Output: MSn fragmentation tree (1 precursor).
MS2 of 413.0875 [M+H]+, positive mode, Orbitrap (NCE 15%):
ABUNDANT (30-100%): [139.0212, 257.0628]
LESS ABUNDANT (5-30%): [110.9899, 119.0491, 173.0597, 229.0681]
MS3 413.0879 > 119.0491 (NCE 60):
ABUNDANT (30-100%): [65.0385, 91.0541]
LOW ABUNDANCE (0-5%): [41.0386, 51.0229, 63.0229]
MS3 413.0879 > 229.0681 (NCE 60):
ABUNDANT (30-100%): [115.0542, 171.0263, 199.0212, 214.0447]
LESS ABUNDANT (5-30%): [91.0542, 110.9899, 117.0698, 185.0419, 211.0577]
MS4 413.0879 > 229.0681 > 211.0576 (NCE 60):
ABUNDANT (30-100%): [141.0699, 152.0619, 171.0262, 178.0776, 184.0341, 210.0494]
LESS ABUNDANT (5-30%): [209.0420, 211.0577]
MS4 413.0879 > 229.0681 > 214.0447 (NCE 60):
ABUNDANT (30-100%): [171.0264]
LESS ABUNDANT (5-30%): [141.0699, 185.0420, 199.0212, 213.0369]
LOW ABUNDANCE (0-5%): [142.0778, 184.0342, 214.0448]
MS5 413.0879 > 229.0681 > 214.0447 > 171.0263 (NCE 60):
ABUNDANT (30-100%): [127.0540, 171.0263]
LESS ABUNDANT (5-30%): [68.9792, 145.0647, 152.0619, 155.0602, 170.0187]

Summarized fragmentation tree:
C22H21O4S2+ -(C14H14O3S2)-> C8H7O+
C22H21O4S2+ -(C8H8O3S)-> C14H13OS+ -(H2O)-> C14H11S+
C22H21O4S2+ -(C8H8O3S)-> C14H13OS+ -(CH3)-> C13H10OS+ -(C2H3O)-> C11H7S+
{"formula": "C22H20O4S2", "smiles": "Cc1ccc(C(=O)C(CC(=O)c2ccsc2)S(=O)(=O)c2ccc(C)cc2)cc1"}
